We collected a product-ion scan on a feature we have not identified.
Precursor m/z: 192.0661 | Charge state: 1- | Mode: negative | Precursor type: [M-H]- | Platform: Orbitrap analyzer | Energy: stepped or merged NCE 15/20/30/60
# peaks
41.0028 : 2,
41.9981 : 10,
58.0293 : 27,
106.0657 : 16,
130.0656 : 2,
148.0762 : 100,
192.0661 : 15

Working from [M-H]-: M = 192.0661 + 1.0073 = 193.0734 Da.
Considering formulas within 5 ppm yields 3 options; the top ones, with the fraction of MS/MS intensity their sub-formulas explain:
C8H13F2NS -1.6 ppm, 10%
C5H12ClN5O +1.8 ppm, 25%
C10H11NO3 -2.7 ppm, 100%
The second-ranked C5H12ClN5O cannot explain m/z 148.0762, whereas C10H11NO3 assigns it as C9H10NO-.
Fragment-based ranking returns C10H11NO3; error = -2.7 ppm, RDBE = 6.
Fragment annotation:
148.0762 C9H10NO-, loss of carbon dioxide (CO2)
106.0657 C7H8N-, loss of C3H2O3
58.0293 C2H4NO-, loss of C8H6O2
41.9981 CNO-, loss of C9H10O2; cyanate
Substructure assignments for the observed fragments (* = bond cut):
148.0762 *c1ccc(C)c(NC(C)=O)c1
106.0657 *Nc1cc(*)ccc1C
58.0293 *NC(C)=O
Thus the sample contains 3-acetamido-4-methylbenzoic acid (C10H11NO3), drawn as CC(=O)Nc1cc(C(=O)O)ccc1C.
